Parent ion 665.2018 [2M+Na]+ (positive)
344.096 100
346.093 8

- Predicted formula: C14H16FN5OS
- Instrument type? Bruker timsTOF Pro 2
- Collision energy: 40 eV
- CCS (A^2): 239.9
